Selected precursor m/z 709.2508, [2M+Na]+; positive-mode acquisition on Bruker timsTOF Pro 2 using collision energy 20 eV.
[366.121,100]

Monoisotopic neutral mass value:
343.1321
Molecular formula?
C21H17N3O2
Composition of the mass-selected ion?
C42H34N6NaO4+
